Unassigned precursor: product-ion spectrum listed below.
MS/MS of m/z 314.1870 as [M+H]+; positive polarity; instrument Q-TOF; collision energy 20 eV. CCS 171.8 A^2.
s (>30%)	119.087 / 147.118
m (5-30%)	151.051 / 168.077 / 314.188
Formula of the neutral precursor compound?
C18H23N3O2
Functional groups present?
amide; benzene ring
Any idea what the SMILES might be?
Cc1ccc(CC(C)NC(=O)c2c(C)c(C)n[nH]c2=O)c(C)c1
